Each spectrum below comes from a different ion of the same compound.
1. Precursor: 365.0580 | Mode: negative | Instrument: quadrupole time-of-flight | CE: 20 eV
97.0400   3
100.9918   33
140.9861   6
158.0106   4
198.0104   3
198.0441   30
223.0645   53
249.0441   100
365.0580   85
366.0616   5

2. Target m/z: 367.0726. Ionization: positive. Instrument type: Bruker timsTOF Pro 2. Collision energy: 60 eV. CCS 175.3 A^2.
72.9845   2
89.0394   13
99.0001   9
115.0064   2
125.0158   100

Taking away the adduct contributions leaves 366.0653 from 365.0580 as [M-H]-; 366.0653 from 367.0726 as [M+H]+.
MolecularFormula:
C16H16Cl2N4O2
Give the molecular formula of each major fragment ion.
from the [M+H]+ precursor, 125.0158 C7H6Cl+; 89.0394 C7H5+
Deduced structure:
O=C(Cn1cc(Cl)cn1)N1CCN(Cc2ccc(Cl)cc2)C(=O)C1
